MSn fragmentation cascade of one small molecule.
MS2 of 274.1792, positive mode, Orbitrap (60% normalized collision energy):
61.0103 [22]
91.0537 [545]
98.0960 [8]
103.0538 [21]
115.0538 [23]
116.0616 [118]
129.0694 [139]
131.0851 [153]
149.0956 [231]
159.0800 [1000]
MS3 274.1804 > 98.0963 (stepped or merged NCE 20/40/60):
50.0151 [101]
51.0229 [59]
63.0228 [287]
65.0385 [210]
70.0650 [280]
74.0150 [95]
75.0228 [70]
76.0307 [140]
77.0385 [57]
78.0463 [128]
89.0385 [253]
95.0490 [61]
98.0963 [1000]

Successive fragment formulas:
C17H24NO2+ -(C11H12O2)-> C6H12N+
adduct: [M+H]+
formula: C17H23NO2
smiles: CC1(O)CCCN(C(=O)c2ccc3c(c2)CCCC3)C1
